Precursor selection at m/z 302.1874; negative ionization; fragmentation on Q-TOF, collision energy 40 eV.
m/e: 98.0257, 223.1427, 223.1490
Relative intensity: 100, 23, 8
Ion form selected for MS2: [M-H]-
Identify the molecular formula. C17H25N3O2
Fragment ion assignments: 98.0257 C4H4NO2-
Annotation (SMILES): O=C(NCc1ccc[nH]1)C1CC(=O)N(C2CCCCCC2)C1
Name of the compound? 1-cycloheptyl-5-oxo-N-[(1H-pyrrol-2-yl)methyl]pyrrolidine-3-carboxamide
